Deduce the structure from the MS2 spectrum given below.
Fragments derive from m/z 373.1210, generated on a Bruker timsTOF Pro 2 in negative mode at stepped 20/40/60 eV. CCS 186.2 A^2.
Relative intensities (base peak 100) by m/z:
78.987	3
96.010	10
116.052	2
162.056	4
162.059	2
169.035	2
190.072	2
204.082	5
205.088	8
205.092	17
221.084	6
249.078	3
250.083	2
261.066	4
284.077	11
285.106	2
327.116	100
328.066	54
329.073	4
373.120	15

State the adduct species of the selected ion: [M+HCOO]-
Anyone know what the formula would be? C18H17FN2O3
Annotated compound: 2-{3,5-dioxo-4-azatricyclo[5.2.1.0,2,6]dec-8-en-4-yl}-N-[(3-fluorophenyl)methyl]acetamide
Structure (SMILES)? C1(=O)C2C3C=CC(C3)C2C(=O)N1CC(=O)NCc1cccc(F)c1
